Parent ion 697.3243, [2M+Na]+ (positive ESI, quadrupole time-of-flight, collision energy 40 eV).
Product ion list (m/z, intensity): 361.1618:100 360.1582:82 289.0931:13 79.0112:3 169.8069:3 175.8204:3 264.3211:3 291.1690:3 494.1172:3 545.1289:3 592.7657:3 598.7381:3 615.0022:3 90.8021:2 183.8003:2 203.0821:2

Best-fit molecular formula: C21H23NO3
Interpreted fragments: 360.1582 C21H23NNaO3+
